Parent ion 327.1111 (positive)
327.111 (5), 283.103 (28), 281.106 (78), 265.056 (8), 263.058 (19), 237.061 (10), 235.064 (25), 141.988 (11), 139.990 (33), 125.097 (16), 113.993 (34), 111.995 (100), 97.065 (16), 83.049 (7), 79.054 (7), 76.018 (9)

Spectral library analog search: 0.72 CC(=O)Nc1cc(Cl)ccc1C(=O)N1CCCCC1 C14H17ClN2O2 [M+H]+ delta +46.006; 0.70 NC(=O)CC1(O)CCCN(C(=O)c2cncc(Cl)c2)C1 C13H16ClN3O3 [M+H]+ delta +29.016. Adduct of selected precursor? [M+H]+. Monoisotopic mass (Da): 326.1033. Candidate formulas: C15H19ClN2O4 (+1.5 ppm), C14H24Cl2O4 (-4.1 ppm), C13H24ClFN2S2 (-4.7 ppm); 63 CHNOPSFCl formulas within 10 ppm. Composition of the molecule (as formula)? C15H19ClN2O4. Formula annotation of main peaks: 281.106 C14H18ClN2O2+; 263.058 C13H12ClN2O2+; 235.064 C12H12ClN2O+; 139.990 C6H3ClNO+; 111.995 C5H3ClN+. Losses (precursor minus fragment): CH2O2 (formic acid (or H2O + CO)) to 281.106. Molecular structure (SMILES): c1(C(=O)NC2(C(=O)O)CC(OCC)C2(C)C)ccc(Cl)cn1. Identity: 1-(5-chloropyridine-2-amido)-3-ethoxy-2,2-dimethylcyclobutane-1-carboxylic acid. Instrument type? Bruker timsTOF Pro 2. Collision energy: 20/40/60 eV combined. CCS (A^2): 171.9.
